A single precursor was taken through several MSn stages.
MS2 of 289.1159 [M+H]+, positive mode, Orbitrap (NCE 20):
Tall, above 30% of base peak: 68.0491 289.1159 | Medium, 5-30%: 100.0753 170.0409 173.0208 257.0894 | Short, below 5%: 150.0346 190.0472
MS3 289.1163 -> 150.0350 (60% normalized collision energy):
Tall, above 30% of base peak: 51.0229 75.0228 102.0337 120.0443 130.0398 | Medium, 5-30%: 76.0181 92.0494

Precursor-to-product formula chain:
C13H16F3N2O2+ -(C5H11F2NO)-> C8H5FNO+
1. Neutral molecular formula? C13H15F3N2O2
2. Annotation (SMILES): COC1CNCC1NC(=O)c1ccccc1C(F)(F)F
